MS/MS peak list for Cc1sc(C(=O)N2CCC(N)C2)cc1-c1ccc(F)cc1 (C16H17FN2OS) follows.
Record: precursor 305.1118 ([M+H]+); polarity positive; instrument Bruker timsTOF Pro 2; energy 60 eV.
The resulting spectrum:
127.055:19 133.045:12 134.053:6 145.045:5 146.053:35 147.061:100 171.027:6 176.010:5 189.018:7 191.033:3 219.028:16
